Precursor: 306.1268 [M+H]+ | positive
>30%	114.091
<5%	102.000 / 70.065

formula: C15H19N3O2S
fragments: 114.091 C6H12NO+
smiles: Cc1ccc(-c2nnc(SCCN3CCOCC3)o2)cc1
instrument: Orbitrap ID-X
collision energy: NCE 30
